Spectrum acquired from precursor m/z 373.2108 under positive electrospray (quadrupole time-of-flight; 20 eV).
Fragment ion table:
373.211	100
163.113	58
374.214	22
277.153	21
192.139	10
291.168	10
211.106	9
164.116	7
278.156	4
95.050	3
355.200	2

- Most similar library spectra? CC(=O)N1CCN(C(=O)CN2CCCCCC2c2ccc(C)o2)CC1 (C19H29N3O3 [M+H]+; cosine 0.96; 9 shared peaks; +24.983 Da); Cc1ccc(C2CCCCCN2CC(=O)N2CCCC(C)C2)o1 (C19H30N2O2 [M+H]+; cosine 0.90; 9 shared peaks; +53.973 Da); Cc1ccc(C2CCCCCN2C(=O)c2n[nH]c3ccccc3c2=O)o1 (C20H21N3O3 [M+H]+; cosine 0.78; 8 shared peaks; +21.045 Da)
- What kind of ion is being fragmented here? [M+H]+
- Neutral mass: 372.2025
- Which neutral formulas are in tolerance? C17H32F3O3P (-1.6 ppm), C19H27F3N2O2 (+2.8 ppm), C17H35F2O2PS (-7.6 ppm), C10H29FN10S2 (+8.9 ppm), C18H33N2O2PS (+9.4 ppm); 56 CHNOPSFCl formulas within 10 ppm
- Which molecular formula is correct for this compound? C19H27F3N2O2
- Degrees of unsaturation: 6
- Top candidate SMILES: C(C(=O)N1CCCC(C(F)(F)F)C1)N1CCCCCC1c1ccc(C)o1
- Known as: 2-[2-(5-methylfuran-2-yl)azepan-1-yl]-1-[3-(trifluoromethyl)piperidin-1-yl]ethan-1-one
